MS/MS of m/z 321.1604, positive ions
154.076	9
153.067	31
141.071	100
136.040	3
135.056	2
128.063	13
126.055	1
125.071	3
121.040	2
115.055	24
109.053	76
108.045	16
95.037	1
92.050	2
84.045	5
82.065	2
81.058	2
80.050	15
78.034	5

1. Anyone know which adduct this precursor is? [M+H]+
2. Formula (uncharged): C20H20N2O2
3. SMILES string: CC(Cc1ccc2ccccc2c1)NC(=O)c1ccn(C)c(=O)c1
4. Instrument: Bruker timsTOF Pro 2
5. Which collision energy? 60 eV
6. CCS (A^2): 171.6
